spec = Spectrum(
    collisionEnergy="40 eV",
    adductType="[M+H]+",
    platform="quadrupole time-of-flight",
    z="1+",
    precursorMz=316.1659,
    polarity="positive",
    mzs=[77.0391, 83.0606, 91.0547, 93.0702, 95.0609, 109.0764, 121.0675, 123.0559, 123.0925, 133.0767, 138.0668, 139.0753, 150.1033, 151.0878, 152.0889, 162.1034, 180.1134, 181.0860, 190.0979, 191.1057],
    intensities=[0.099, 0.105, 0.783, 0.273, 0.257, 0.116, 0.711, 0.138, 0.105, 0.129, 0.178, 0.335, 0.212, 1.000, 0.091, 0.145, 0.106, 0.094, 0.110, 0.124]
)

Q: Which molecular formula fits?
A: C17H21N3O3
Q: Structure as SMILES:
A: Cc1ccc(OCC(=O)NC2CCOC2c2ccnn2C)cc1
